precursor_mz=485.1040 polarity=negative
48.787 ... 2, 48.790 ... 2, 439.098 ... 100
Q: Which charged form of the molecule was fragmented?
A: [M+HCOO]-
Q: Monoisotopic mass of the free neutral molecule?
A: 440.1051
Q: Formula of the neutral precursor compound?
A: C17H23F3N2O4S2
Q: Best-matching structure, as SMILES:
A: O=S(=O)(Cc1ccc(C(F)(F)F)cc1)NCC1CCN(S(=O)(=O)C2CC2)CC1
Q: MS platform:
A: Orbitrap ID-X
Q: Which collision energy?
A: NCE 20
